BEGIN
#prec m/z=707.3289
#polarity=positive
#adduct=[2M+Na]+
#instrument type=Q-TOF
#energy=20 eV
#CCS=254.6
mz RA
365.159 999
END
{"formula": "C18H22N4O3", "fragments": "365.159 C18H22N4NaO3+"}
